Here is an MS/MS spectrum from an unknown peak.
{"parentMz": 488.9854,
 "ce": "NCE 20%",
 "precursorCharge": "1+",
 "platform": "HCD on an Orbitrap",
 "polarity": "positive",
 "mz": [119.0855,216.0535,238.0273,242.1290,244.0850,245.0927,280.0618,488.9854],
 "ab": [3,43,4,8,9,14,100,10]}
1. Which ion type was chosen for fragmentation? [M+H]+
2. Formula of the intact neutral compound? C19H15Cl3N2O5S
3. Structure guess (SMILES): O=C(O)c1cc2c(Cl)c(N3CCN(S(=O)(=O)c4c(Cl)cccc4Cl)CC3)ccc2o1
4. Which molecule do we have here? Vonafexor
